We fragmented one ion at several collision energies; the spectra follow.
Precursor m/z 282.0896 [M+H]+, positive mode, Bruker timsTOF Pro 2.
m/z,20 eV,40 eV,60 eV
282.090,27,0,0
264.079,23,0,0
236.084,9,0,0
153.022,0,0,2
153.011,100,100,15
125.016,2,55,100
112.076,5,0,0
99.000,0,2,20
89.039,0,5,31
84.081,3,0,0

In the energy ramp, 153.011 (C8H6ClO+) starts as the base peak and 125.016 (C7H6Cl+) ends as it.
FRAGMENTS: 264.079 C14H15ClNO2+, 153.011 C8H6ClO+, 125.016 C7H6Cl+, 89.039 C7H5+
FORMULA: C14H16ClNO3
SMILES: Cc1ccc(C(=O)N2CCCC(C(=O)O)C2)cc1Cl
